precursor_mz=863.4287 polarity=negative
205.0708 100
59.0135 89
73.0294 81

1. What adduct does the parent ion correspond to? [M-H]-
2. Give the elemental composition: C41H68O19
3. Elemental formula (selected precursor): C41H67O19-
4. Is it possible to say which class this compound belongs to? Terpene glycosides
5. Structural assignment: C=CC(C)(O)CCC=C(C)CCC=C(C)COC1OC(C)C(OC2OC(C)C(OC3OC(C)C(OC4OC(C)C(OC(C)=O)C(O)C4O)C(O)C3O)C(O)C2O)C(O)C1O
6. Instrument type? Orbitrap ID-X
7. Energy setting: stepped or merged NCE 20/30/60
